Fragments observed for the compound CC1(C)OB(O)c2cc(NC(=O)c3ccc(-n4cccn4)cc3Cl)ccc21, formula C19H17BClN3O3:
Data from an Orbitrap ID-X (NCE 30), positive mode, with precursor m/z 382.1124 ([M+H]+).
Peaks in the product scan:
382.1133 6% C19H18BClN3O3+, 338.1066 30% C19H17ClN3O+
324.0722 17% C16H12BClN3O2+, 205.0167 100% C10H6ClN2O+
135.0802 18% C9H11O+
